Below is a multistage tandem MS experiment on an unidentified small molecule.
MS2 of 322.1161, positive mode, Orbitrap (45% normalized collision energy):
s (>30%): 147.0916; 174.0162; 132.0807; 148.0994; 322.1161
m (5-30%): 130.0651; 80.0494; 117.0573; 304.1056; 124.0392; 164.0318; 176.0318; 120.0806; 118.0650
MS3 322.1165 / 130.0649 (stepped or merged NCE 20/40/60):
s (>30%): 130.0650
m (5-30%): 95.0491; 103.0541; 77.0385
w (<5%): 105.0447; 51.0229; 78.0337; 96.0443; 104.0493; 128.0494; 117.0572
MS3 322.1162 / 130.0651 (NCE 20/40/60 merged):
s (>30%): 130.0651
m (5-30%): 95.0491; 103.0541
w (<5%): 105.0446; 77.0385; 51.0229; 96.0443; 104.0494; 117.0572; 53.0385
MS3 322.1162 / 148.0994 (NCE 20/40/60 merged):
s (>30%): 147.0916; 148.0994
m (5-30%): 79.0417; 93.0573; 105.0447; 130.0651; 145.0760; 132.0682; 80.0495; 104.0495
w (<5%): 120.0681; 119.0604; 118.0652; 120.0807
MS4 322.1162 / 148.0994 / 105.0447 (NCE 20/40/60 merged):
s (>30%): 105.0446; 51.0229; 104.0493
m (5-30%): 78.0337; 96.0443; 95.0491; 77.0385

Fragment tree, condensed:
C16H15F3N3O+, minus C7H7F3N2O gives C9H8N+
C16H15F3N3O+, minus C7H7F3N2O gives C9H8N+
C16H15F3N3O+, minus C7H3F3NO gives C9H12N2+, minus C3H7 gives C6H5N2+
ADDUCT	[M+H]+
FORMULA	C16H14F3N3O
SMILES	O=C(c1ccc(C(F)(F)F)nc1)N1CCCC1c1cccnc1
